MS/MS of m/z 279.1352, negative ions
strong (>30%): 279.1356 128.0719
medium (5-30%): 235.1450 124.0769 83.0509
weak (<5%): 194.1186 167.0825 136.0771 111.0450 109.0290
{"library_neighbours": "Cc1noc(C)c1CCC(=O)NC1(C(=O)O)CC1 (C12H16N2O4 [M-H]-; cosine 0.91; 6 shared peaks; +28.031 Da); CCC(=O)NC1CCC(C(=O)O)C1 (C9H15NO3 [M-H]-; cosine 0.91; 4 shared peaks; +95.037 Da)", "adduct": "[M-H]-", "formula": "C14H20N2O4", "neutral_losses": "CO2 (carbon dioxide) to 235.1450", "smiles": "Cc1noc(C)c1C(C)C(=O)NC(C)(C(=O)O)C1CC1", "instrument": "Bruker timsTOF Pro 2", "collision_energy": "20 eV", "ccs": "167.2"}
